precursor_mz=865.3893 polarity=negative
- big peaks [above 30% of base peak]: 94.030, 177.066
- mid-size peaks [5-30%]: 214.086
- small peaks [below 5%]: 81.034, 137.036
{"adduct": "[M-H]-", "formula": "C45H54N8O10", "fragments": "137.036 C6H5N2O2-; 94.030 C5H4NO-", "rdbe": "23", "name": "Pristinamycin IA", "smiles": "C1(=O)C2CCCN2C(=O)C(CC)NC(=O)C(NC(=O)c2ncccc2O)C(C)OC(=O)C(c2ccccc2)NC(=O)C2CC(=O)CCN2C(=O)C(Cc2ccc(N(C)C)cc2)N1C", "instrument": "Orbitrap ID-X", "collision_energy": "NCE 20/30/60 merged"}
